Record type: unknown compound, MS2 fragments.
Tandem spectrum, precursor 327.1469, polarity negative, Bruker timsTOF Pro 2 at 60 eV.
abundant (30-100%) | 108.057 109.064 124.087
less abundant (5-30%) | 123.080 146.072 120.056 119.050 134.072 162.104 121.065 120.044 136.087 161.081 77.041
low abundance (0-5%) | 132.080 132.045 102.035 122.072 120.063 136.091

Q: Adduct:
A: [M-H]-
Q: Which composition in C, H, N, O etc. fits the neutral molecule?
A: C17H20N4O3
Q: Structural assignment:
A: CC(C)c1nc2n(n1)CC(NC(=O)c1cccc(C(=O)O)c1)CC2
